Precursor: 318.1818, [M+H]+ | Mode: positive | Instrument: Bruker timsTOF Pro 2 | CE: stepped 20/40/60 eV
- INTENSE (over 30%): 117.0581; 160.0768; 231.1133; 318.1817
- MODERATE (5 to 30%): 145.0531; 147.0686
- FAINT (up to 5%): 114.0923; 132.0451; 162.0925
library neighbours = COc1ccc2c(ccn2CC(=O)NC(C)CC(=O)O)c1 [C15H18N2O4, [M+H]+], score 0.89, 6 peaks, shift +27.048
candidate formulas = C17H23N3O3 (+1.8 ppm), C12H24ClN7O (+4.5 ppm), C12H23F4N3O2 (+5.9 ppm), C17H26ClF2N (+7.4 ppm); 22 CHNOPSFCl formulas within 10 ppm
formula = C17H23N3O3
neutral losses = C4H9NO (morpholine) to 231.1133
smiles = COc1ccc2c(ccn2CC(=O)NCCN2CCOCC2)c1
